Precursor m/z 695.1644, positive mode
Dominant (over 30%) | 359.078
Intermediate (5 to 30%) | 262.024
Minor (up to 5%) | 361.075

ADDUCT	[2M+Na]+
FORMULA	C16H17ClN2O4
INSTRUMENT	Bruker timsTOF Pro 2
COLLISION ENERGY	60 eV
CCS	242.0
